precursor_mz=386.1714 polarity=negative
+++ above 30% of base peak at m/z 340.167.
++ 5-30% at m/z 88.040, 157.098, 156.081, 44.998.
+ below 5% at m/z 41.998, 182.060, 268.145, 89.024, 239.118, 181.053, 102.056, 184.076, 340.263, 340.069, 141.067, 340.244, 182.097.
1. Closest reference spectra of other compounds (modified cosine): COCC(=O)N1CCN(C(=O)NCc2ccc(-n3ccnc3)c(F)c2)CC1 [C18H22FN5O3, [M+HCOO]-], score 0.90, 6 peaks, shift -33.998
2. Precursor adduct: [M+HCOO]-
3. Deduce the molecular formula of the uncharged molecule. C19H23N3O3
4. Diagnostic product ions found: 41.998 = cyanate
5. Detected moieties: amide; methoxy; benzene ring; piperazine
6. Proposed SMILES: COCC(=O)N1CCN(C(=O)c2c[nH]cc2Cc2ccccc2)CC1
7. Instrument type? Orbitrap ID-X
8. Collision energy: NCE 15/20/60 merged
